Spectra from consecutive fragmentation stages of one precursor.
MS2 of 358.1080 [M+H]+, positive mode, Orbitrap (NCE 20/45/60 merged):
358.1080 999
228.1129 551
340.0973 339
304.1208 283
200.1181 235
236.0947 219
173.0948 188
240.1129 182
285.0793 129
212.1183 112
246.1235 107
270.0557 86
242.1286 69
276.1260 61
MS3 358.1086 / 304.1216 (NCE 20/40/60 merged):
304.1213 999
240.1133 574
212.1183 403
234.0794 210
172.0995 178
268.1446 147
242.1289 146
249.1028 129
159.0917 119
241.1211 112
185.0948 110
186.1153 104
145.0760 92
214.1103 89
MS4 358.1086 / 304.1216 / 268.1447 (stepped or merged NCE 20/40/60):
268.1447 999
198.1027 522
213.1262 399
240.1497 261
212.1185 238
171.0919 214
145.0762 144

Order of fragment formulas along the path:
C16H22Cl2N3O2+, minus ClH3O gives C16H19ClN3O+, minus ClH gives C16H18N3O+
formula: C16H21Cl2N3O2
smiles: O=C(O)CCCc1nc2cc(N(CCCl)CCCl)ccc2n1C
name: Bendamustine
